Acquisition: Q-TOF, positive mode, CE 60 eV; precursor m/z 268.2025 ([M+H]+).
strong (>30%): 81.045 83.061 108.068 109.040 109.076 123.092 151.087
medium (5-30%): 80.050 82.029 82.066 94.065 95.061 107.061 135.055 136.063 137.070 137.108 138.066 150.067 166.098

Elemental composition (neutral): C14H25N3O2
Assign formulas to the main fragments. 151.087 C8H11N2O+, 109.076 C6H9N2+, 109.040 C5H5N2O+, 83.061 C4H7N2+, 81.045 C4H5N2+
Which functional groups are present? amide; alcohol; pyrazole
Tentative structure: CCC(C)C(O)CNC(=O)c1cc(C(C)C)nn1C
